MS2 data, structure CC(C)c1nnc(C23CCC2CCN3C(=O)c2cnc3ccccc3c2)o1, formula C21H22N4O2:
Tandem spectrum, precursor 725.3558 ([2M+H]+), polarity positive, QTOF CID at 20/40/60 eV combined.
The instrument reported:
m/z 363.183[1000](C21H23N4O2+) 156.045[197](C10H6NO+) 293.140[47](C17H17N4O+).
